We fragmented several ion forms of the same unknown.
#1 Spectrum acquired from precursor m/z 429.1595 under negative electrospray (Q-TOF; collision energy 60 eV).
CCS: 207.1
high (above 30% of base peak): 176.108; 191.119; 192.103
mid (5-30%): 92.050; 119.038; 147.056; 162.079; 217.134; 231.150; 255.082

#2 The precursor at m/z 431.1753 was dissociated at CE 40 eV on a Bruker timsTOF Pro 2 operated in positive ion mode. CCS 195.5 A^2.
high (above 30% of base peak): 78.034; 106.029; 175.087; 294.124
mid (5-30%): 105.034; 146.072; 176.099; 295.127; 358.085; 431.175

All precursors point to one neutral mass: 430.1668 from 429.1595 as [M-H]-, 430.1680 from 431.1753 as [M+H]+.
FORMULA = C21H26N4O4S
FRAGMENTS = from the [M-H]- precursor, 176.108 C11H14NO-, 147.056 C8H7N2O-
SMILES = CCN(CC)C(=O)c1ccc(S(=O)(=O)NC2CCN(C(=O)c3ccccn3)C2)cc1
